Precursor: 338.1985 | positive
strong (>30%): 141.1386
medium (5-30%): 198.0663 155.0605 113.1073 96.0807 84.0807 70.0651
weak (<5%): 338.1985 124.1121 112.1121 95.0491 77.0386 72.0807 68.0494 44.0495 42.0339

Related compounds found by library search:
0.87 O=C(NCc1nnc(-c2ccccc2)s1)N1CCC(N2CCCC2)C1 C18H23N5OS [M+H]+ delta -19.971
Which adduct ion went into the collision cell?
[M+H]+
Possible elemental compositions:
C16H32FNOS2 (+0.9 ppm), C11H25ClFN9 (+2.0 ppm), C17H28N3O2P (-2.0 ppm), C19H23N5O (+2.9 ppm), C13H25F2N5O3 (-3.9 ppm); 12 CHNOPSFCl formulas within 5 ppm
Elemental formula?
C19H23N5O
Ion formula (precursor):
C19H24N5O+
Give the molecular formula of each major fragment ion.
198.0663 C11H8N3O+; 155.0605 C10H7N2+; 141.1386 C8H17N2+; 113.1073 C6H13N2+; 96.0807 C6H10N+; 84.0807 C5H10N+; 72.0807 C4H10N+; 70.0651 C4H8N+
Informative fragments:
70.0651 = pyrrolinium (proline/pyrrolidine immonium)
Which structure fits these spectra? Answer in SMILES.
O=C(Nc1ccc(-c2ccccc2)nn1)N1CCC(N2CCCC2)C1
MS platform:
Orbitrap ID-X, MSn scans merged into one pseudo-MS2
CE:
NCE 15/20/40/60 merged
